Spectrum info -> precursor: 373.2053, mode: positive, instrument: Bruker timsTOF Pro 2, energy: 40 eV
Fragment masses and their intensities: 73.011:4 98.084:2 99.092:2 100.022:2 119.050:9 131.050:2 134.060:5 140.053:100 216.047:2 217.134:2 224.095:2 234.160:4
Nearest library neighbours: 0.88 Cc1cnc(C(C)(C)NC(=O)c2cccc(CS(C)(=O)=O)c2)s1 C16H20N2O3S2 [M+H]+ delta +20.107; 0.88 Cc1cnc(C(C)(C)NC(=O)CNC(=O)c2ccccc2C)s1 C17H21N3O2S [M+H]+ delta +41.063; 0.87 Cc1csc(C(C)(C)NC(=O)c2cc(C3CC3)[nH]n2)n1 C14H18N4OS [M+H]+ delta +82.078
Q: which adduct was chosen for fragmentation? [M+H]+
Which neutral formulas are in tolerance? C20H28N4OS (-1.0 ppm), C10H29FN10S2 (-5.9 ppm), C16H34ClFN2O2S (-9.0 ppm); 61 CHNOPSFCl formulas within 10 ppm
Formula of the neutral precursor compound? C20H28N4OS
What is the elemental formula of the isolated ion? C20H29N4OS+
Assign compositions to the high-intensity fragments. 234.160 C13H20N3O+; 140.053 C7H10NS+; 134.060 C8H8NO+; 119.050 C8H7O+
Resolved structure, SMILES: Cc1cnc(C(C)(C)NC(=O)c2cccc(CN3CCN(C)CC3)c2)s1
